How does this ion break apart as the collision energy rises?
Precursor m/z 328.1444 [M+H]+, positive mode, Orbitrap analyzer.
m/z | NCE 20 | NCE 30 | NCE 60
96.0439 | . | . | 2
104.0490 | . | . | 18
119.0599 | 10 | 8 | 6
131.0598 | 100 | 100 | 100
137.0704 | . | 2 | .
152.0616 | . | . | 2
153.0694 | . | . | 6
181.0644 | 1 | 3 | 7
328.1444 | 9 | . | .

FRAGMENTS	131.0598 C8H7N2+, 119.0599 C7H7N2+, 104.0490 C7H6N+
FORMULA	C21H17N3O
SMILES	O=C(NCc1cnn2ccccc12)c1ccc(-c2ccccc2)cc1
